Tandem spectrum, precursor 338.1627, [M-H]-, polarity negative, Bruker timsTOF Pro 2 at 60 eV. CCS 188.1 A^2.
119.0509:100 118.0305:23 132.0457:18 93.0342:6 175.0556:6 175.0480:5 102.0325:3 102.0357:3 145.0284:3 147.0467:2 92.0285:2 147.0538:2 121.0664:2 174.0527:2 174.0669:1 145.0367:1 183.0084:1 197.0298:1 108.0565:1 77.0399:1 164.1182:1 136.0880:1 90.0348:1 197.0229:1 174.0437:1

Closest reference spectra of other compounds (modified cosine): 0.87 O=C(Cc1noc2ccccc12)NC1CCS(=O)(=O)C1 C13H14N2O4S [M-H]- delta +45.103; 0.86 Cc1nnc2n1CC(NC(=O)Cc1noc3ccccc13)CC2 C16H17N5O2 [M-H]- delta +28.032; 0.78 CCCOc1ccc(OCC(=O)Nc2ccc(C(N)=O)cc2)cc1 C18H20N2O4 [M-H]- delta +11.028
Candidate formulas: C18H21N5O2 (+1.3 ppm), C14H29NO6S (-4.7 ppm), C17H25NO6 (+5.3 ppm), C10H22FN7O5 (+9.8 ppm); 33 CHNOPSFCl formulas within 10 ppm
Formula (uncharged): C18H21N5O2
Formula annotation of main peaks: 132.0457 C8H6NO-, 118.0305 C7H4NO-, 93.0342 C6H5O-
Structure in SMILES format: CC(C)c1nnc2n1CC(NC(=O)Cc1noc3ccccc13)CC2
